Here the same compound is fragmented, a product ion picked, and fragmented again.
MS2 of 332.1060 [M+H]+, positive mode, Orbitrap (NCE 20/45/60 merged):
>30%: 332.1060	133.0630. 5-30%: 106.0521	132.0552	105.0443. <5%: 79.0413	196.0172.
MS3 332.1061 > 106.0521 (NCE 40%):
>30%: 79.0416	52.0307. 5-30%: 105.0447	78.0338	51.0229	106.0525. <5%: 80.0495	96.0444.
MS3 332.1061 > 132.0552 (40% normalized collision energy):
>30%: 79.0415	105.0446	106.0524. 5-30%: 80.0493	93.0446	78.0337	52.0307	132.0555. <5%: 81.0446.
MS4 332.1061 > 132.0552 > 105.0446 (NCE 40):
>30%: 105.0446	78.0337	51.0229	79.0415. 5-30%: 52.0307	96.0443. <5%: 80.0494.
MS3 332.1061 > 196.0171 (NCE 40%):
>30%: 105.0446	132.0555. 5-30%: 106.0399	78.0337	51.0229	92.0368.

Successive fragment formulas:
C16H18N3O3S+ -(C9H12O3S)-> C7H6N3+ -(CHN)-> C6H5N2+
C16H18N3O3S+ -(C9H12O)-> C7H6N3O2S+
1. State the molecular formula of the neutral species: C16H17N3O3S
2. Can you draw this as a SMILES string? CCOc1ccc(S(=O)(=O)Nc2ccn3nccc3c2)cc1C
